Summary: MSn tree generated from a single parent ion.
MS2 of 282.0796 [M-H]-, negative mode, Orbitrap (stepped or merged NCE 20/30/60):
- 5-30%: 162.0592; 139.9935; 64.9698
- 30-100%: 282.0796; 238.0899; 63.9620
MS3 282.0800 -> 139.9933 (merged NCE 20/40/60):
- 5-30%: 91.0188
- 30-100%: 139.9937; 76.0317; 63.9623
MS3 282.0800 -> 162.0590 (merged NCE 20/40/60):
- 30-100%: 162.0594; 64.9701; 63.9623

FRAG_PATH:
C13H16NO4S- -(C7H12NO2)-> C6H4O2S-
C13H16NO4S- -(C7H4O2)-> C6H12NO2S-
Neutral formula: C13H17NO4S. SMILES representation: c1(S(=O)(=O)NC2CCCCC2)ccc(C(=O)O)cc1.
